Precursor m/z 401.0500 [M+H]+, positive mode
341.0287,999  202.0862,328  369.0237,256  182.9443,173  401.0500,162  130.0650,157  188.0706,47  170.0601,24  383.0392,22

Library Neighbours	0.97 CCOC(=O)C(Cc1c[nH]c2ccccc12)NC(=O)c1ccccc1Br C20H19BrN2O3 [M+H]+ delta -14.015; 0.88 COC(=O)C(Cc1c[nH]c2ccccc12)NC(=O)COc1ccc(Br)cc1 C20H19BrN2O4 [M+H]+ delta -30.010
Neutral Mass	400.0423
Formula	C19H17BrN2O3
Fragments	369.0237 C18H14BrN2O2+; 341.0287 C17H14BrN2O+; 202.0862 C12H12NO2+; 188.0706 C11H10NO2+; 182.9443 C7H4BrO+; 130.0650 C9H8N+
Diagnostic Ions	130.0650 = indolylmethyl (quinolinium)
Class	Benzene and substituted derivatives / Benzoic acids and derivatives
Smiles	c1(Br)ccc(C(=O)NC(Cc2c[nH]c3ccccc23)C(=O)OC)cc1
Instrument	Orbitrap ID-X
Collision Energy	NCE 15
